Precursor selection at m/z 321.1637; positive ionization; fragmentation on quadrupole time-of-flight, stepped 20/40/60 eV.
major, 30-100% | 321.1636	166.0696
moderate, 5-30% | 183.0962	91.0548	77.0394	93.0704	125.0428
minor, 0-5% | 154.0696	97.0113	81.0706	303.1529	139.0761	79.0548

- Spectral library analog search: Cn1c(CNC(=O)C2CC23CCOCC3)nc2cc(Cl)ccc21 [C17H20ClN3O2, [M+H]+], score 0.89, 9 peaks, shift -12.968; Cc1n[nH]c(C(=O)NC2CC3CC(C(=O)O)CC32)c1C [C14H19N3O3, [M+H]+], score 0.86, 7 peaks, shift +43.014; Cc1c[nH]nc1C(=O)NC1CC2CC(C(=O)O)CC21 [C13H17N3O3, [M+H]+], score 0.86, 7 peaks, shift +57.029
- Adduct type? [M+H]+
- Calc. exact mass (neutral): 320.1558
- Which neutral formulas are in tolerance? C17H24N2O2S (+1.8 ppm), C12H25ClN6S (+4.5 ppm), C9H20F4N6O2 (-6.1 ppm), C19H25ClO2 (+6.6 ppm), C10H24F3N4O2P (-7.7 ppm); 34 CHNOPSFCl formulas within 10 ppm
- What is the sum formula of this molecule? C17H24N2O2S
- Formula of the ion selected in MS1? C17H25N2O2S+
- For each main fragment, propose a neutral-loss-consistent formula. 183.0962 C9H15N2S+, 166.0696 C9H12NS+, 91.0548 C7H7+
- Connectivity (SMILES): C1CCC(CNC(=O)C2CC23CCOCC3)c2nc(C)sc21
